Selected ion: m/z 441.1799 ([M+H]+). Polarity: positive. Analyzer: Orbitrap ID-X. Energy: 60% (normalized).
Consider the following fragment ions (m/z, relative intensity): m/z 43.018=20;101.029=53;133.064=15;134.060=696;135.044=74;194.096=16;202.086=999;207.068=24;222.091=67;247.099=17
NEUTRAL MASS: 440.1736
PRECURSOR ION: C27H25N2O4+
FORMULA: C27H24N2O4
RDBE: 17
SMILES: COc1ccc(-c2nc(CN3C(=O)C(O)(c4ccc(C)cc4)c4ccccc43)c(C)o2)cc1
